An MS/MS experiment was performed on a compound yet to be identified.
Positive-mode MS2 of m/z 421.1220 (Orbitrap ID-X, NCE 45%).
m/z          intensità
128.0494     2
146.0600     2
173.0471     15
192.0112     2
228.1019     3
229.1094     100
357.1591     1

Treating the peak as [M+H]+ leaves a neutral of 421.1220 - 1.0073 = 420.1147 Da.
118 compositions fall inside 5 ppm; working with C23H20N2O4S (+0.8 ppm; RDBE 15).
Working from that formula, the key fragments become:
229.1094 C14H15NO2+, loss of C9H6NO2S
228.1019 C14H14NO2+, loss of C9H7NO2S
173.0471 C10H7NO2+, loss of C13H14NO2S
Match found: C23H20N2O4S / CC1(C)CC(=O)c2c(oc3ccc(NS(=O)(=O)c4cccc5cccnc45)cc23)C1
